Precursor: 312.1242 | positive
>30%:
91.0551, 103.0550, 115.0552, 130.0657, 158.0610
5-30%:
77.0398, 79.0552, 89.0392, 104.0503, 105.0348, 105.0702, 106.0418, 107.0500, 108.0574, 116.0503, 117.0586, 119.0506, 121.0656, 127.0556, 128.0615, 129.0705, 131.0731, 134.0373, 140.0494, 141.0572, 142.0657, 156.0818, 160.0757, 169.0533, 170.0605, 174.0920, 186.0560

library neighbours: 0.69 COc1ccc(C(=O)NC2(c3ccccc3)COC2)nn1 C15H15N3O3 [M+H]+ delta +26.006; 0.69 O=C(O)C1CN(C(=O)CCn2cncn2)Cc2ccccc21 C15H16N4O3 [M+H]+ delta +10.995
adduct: [M+H]+
neutral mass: 311.1158
formula: C18H17NO4
precursor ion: C18H18NO4+
smiles: COC(=O)c1ccc(N2C(=O)C3C4C=CC(C4)C3C2=O)c(C)c1
instrument: Bruker timsTOF Pro 2
collision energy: 60 eV
ccs: 172.8
